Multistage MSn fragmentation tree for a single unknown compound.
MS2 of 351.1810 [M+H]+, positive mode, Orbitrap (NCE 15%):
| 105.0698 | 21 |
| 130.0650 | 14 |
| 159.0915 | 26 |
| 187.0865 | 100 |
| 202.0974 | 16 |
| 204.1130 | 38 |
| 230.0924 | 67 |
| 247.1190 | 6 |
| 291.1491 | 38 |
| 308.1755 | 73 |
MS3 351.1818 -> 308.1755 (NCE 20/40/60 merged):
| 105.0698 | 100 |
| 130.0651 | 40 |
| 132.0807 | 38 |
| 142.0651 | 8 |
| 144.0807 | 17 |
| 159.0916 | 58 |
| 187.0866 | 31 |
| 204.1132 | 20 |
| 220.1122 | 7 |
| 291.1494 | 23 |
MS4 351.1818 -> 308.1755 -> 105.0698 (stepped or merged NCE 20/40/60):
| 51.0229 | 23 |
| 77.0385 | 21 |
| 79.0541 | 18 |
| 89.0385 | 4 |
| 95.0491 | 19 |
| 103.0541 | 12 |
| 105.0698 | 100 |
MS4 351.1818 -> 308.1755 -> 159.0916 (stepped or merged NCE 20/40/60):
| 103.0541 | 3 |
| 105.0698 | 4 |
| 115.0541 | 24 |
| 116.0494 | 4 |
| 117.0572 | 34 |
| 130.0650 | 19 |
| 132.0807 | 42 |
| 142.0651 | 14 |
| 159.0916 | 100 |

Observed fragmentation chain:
C20H23N4O2+ -(CHNO)-> C19H22N3O+ -(C11H13N3O)-> C8H9+
C20H23N4O2+ -(CHNO)-> C19H22N3O+ -(C9H11NO)-> C10H11N2+
FORMULA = C20H22N4O2
SMILES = CC(NC(=O)C(Cc1c[nH]c2ccccc12)NC(N)=O)c1ccccc1
